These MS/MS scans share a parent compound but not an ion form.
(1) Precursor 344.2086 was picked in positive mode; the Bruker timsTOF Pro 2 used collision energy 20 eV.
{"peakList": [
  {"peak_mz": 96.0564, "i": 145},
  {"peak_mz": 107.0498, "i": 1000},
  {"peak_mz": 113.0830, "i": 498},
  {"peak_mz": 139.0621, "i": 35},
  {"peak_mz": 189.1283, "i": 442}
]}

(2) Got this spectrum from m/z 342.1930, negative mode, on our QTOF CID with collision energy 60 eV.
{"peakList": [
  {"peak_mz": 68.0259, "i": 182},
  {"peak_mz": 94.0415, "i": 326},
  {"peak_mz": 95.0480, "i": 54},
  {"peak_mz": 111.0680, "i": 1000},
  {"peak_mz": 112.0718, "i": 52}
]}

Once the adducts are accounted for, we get 343.2013 from 344.2086 as [M+H]+; 343.2003 from 342.1930 as [M-H]-.
{"formula": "C18H25N5O2", "fragments": "from the [M-H]- precursor, 111.0680 C4H7N4-, 94.0415 C4H4N3-, 68.0259 C2H2N3-", "smiles": "CC(NC(=O)NCc1ccc(OC2CCCCC2)cc1)c1nc[nH]n1", "name": "1-{[4-(cyclohexyloxy)phenyl]methyl}-3-[1-(1H-1,2,4-triazol-3-yl)ethyl]urea"}
